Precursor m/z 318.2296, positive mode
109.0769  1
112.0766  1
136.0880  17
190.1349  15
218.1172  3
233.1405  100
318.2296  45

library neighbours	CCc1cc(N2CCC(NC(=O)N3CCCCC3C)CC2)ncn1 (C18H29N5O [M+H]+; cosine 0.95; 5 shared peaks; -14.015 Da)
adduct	[M+H]+
candidate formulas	C17H27N5O (+2.4 ppm), C15H32N3O2P (-2.8 ppm), C16H32ClN3O (-3.4 ppm), C12H27F4N5 (+6.5 ppm); 8 CHNOPSFCl formulas within 10 ppm
formula	C17H27N5O
rdbe	7
smiles	CCc1cc(N2CCC(NC(=O)N3CCCC3C)CC2)ncn1
name	N-[1-(6-ethylpyrimidin-4-yl)piperidin-4-yl]-2-methylpyrrolidine-1-carboxamide
instrument	Bruker timsTOF Pro 2
collision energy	20/40/60 eV combined
ccs	184.8
